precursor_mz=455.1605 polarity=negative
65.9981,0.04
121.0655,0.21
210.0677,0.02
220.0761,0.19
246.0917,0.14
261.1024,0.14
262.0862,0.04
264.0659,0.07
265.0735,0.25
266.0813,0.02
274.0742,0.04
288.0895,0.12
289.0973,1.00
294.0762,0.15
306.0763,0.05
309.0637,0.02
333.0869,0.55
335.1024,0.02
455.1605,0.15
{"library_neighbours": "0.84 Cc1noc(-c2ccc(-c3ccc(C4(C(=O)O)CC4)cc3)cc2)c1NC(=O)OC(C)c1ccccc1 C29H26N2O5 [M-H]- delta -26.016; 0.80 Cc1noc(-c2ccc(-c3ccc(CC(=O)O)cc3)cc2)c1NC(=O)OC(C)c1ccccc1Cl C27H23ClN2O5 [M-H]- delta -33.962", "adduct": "[M-H]-", "formula": "C27H24N2O5", "fragments": "333.0869 C19H13N2O4-, 306.0763 C18H12NO4-, 289.0973 C18H13N2O2-, 262.0862 C17H12NO2-, 261.1024 C17H13N2O-, 246.0917 C17H12NO-, 121.0655 C8H9O-, 65.9981 C3NO-", "smiles": "c1cc(CC(=O)O)ccc1-c1ccc(-c2onc(C)c2NC(=O)OC(C)c2ccccc2)cc1", "instrument": "Orbitrap ID-X", "collision_energy": "NCE 20"}
